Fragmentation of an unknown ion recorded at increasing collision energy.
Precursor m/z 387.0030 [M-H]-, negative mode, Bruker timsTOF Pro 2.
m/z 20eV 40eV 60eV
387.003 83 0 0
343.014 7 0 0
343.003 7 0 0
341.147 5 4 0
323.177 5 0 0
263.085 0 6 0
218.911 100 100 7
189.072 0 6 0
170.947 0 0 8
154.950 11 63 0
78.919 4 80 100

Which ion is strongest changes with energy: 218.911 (C6H4BrO2S-) at the low end, 78.919 (Br-) at the high end.
1. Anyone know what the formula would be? C14H17BrN2O4S
2. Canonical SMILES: O=C(O)c1ccc(S(=O)(=O)N2CCN(C3CC3)CC2)c(Br)c1
